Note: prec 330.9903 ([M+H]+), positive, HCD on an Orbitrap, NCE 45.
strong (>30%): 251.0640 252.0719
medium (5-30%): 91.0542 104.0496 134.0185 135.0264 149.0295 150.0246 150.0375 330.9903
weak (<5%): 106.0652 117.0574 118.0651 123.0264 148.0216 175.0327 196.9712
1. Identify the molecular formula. C15H11BrN2S
2. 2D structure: Brc1ccc(Nc2nc(-c3ccccc3)cs2)cc1
